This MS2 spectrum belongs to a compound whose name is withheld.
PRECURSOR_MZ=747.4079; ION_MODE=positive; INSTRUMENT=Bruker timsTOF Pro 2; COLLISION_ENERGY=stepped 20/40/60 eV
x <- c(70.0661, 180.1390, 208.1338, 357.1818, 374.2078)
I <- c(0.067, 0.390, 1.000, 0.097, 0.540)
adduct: [2M+H]+
formula: C20H27N3O4
smiles: COc1ccc(C(N)=O)cc1NC(=O)C1CCCN1C(=O)C1CCCCC1
